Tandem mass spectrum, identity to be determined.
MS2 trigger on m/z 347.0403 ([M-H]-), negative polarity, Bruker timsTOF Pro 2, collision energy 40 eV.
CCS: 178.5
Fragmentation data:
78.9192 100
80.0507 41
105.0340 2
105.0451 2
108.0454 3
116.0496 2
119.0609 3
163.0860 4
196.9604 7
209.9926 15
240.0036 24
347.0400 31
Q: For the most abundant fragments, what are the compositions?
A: 240.0036 C10H11BrNO-; 80.0507 C5H6N-; 78.9192 Br-
Q: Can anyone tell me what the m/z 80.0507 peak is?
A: C5H6N-
Q: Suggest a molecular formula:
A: C16H17BrN2O2
Q: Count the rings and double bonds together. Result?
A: 9
Q: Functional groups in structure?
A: amide, benzene ring, morpholine, aryl bromide
Q: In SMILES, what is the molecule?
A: Cc1[nH]ccc1C(=O)N1CCOC(c2cccc(Br)c2)C1
